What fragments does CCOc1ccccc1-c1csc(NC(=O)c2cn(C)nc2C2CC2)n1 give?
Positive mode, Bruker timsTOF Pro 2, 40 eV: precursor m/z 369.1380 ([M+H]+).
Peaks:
```
80.0501(8)
93.0453(3)
94.0657(13)
106.0529(2)
108.0449(3)
121.0764(100)
149.0712(48)
```
